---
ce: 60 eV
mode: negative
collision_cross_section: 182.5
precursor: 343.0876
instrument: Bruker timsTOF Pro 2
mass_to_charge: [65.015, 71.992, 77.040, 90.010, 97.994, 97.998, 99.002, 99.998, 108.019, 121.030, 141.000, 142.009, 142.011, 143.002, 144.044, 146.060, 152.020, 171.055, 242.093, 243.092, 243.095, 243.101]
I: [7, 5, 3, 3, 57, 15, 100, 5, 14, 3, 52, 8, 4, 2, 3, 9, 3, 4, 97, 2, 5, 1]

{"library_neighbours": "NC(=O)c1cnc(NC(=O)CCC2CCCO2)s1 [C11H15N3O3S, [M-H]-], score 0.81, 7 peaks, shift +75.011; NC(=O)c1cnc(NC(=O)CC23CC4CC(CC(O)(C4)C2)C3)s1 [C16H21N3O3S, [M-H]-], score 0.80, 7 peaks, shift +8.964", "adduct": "[M-H]-", "neutral_mass": "344.0943", "candidate_formulas": "C17H22Cl2O3 (+0.8 ppm), C16H16N4O3S (+1.6 ppm), C12H15F2N6O2P (-3.9 ppm), C17H9FN8 (+4.2 ppm), C10H18ClF5N2O3 (+6.6 ppm); 95 CHNOPSFCl formulas within 10 ppm", "formula": "C16H16N4O3S", "rdbe": "11", "groups": "amide; benzene ring; pyrrolidine; thiazole", "smiles": "NC(=O)c1cnc(NC(=O)C2CCCN2C(=O)c2ccccc2)s1"}
